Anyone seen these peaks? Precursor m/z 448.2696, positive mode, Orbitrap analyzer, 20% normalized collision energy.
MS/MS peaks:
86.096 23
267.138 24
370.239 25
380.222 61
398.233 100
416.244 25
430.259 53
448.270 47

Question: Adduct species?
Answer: [M+H-H2O]+
Question: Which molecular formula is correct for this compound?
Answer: C25H39NO7
Question: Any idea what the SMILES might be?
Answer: O=C1NC(CC(C)C)C2C(C)=C(C)C(OO)C3C=C(C)CCC(O)C(O)C(OC)CC(=O)C132
